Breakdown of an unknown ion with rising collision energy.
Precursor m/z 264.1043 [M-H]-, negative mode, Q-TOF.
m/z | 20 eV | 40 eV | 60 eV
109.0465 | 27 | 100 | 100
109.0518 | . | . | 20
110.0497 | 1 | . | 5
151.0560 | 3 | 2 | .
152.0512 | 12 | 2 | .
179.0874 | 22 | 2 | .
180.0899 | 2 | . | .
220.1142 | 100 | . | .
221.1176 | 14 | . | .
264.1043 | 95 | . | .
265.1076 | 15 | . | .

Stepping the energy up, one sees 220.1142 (C13H15FNO-) lose its lead to 109.0465 (C7H6F-).
Write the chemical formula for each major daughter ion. 220.1142 C13H15FNO-; 152.0512 C8H7FNO-; 109.0518 C6H7NO-; 109.0465 C7H6F-
Provide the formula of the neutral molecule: C14H16FNO3
Structure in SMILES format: Cc1cc(C(=O)NC(C)(C(=O)O)C2CC2)ccc1F
